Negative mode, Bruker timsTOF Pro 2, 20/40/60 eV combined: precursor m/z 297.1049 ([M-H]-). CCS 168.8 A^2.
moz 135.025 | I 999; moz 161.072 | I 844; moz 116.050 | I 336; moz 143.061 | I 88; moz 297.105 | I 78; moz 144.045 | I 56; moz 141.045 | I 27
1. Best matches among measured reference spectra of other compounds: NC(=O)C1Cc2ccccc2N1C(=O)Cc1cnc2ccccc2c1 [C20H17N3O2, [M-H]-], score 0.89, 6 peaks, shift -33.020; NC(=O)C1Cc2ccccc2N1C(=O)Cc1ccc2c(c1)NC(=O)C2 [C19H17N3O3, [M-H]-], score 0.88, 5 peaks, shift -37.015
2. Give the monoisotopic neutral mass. 298.1118
3. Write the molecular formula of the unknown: C17H15FN2O2
4. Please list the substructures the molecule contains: amide; benzene ring; aryl fluoride
5. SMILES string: NC(=O)C1Cc2ccccc2N1C(=O)Cc1ccc(F)cc1
